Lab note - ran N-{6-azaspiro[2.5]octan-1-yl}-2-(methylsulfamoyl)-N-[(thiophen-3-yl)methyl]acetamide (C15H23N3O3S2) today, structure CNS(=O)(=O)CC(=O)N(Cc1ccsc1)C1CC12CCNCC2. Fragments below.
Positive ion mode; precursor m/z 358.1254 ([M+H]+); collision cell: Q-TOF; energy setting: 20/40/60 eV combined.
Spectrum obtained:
81.0700; 3 = C6H9+ / 97.0108; 100 = C5H5S+ / 99.0066; 5 / 108.0810; 7 = C7H10N+ / 110.0967; 12 = C7H12N+ / 154.0325; 5 = C7H8NOS+ / 263.1214; 15 = C14H19N2OS+ / 327.0830; 4 = C14H19N2O3S2+ / 358.1258; 97 = C15H24N3O3S2+
CCS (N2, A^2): 178.1
